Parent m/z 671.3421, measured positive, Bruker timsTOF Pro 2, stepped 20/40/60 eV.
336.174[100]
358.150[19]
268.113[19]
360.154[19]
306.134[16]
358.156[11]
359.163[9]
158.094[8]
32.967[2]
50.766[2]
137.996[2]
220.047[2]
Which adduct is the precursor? [2M+H]+. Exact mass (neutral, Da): 335.1667. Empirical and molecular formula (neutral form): C17H25N3O2S. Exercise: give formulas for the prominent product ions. 158.094 C11H12N+. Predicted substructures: sulfonamide, benzene ring, indole. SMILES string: Cc1cccc2[nH]cc(CCNS(=O)(=O)N(C)C(C)C3CC3)c12.
